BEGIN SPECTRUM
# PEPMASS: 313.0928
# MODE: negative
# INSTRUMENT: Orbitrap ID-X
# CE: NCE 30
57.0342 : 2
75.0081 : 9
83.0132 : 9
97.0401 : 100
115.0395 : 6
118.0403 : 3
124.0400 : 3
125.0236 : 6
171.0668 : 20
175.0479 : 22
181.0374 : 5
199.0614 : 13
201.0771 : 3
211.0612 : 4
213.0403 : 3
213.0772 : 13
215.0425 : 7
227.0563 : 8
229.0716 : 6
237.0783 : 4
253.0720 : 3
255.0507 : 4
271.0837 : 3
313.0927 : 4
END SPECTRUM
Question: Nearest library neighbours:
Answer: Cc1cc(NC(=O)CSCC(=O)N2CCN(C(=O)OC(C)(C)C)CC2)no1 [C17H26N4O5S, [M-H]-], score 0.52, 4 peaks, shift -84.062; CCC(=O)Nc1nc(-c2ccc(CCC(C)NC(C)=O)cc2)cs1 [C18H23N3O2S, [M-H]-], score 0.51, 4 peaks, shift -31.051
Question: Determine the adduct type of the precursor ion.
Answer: [M-H]-
Question: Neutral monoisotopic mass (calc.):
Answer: 314.1015
Question: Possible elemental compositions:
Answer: C14H18O8 (-0.3 ppm), C17H21Cl2F (-1.1 ppm), C9H19ClN4O6 (+2.4 ppm), C13H13F3N4O2 (+3.2 ppm), C15H14N4O4 (-4.5 ppm); 28 CHNOPSFCl formulas within 5 ppm
Question: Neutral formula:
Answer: C15H14N4O4
Question: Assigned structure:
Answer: Cc1cc(=O)c(OCC(=O)NCc2nnc3ccccn23)co1
Question: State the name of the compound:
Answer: 2-[(6-methyl-4-oxo-4H-pyran-3-yl)oxy]-N-([1,2,4]triazolo[4,3-a]pyridin-3-ylmethyl)acetamide
